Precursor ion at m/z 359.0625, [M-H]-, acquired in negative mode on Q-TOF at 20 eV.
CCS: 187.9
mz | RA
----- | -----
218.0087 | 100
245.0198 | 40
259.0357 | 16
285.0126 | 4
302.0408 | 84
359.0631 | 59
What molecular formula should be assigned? C16H13FN4O3S. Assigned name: 1-(2-{[5-(4-fluorophenyl)thieno[2,3-d]pyrimidin-4-yl]oxy}acetyl)-3-methylurea. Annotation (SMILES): CNC(=O)NC(=O)COc1ncnc2scc(-c3ccc(F)cc3)c12.
